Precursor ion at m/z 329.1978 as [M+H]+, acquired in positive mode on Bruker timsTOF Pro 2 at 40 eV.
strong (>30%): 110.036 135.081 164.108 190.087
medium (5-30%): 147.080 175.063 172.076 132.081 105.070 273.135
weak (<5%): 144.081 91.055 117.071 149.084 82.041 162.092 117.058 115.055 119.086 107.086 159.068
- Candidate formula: C18H24N4O2
- Predicted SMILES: COc1cccc2c1CCN(C(=O)Nc1cnn(C(C)(C)C)c1)C2
